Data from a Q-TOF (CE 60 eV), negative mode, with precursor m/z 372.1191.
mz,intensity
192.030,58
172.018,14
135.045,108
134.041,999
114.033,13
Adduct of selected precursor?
[M-H]-
Candidate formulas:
C13H28ClN3O3S2 (+0.8 ppm), C19H20FN3O2S (+0.9 ppm), C16H21F2N3O3S (-2.1 ppm), C11H16F5N7O2 (-5.9 ppm), C22H16FN3O2 (+10.0 ppm); 104 CHNOPSFCl formulas within 10 ppm
What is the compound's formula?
C19H20FN3O2S
MS2 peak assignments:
192.030 C10H7FNS-
Identity:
N-cyclopropyl-1-{2-[(2-fluorophenyl)methyl]-1,3-thiazole-5-carbonyl}pyrrolidine-2-carboxamide
Predicted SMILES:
O=C(NC1CC1)C1CCCN1C(=O)c1cnc(Cc2ccccc2F)s1
